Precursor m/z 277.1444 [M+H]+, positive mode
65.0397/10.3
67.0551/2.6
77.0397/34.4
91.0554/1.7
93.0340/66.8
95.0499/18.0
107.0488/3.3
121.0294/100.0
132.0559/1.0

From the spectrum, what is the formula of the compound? C16H20O4. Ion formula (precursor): C16H21O4+. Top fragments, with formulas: 121.0294 C7H5O2+, 95.0499 C6H7O+, 93.0340 C6H5O+, 77.0397 C6H5+, 65.0397 C5H5+. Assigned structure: O=C(OCC1CC1)c1ccc(OC2CCOCC2)cc1. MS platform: Bruker timsTOF Pro 2. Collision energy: 60 eV. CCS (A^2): 169.8.
